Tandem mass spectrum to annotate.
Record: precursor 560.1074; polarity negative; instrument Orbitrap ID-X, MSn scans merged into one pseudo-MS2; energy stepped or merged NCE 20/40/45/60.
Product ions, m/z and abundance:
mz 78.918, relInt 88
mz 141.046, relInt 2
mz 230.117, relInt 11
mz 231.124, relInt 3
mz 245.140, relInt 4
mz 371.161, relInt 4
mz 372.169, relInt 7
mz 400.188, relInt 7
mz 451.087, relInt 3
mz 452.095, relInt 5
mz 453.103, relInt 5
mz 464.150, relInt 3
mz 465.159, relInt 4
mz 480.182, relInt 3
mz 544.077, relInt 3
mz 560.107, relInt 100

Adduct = [M-H]-
Neutral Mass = 561.1158
Precursor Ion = C23H27BrN7O3S-
Fragments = 465.159 C22H23N7O3S-; 453.103 C21H22BrN6O-; 451.087 C21H20BrN6O-; 78.918 Br-
Diagnostic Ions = 78.918 = bromide
Formula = C23H28BrN7O3S
Rdbe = 13
Groups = methoxy, tertiary amine, aniline nitrogen, sulfonamide, benzene ring, piperazine, pyrimidine
Smiles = CNS(=O)(=O)c1ccccc1Nc1nc(Nc2ccc(N3CCN(C)CC3)cc2OC)ncc1Br
Name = ALK inhibitor 1
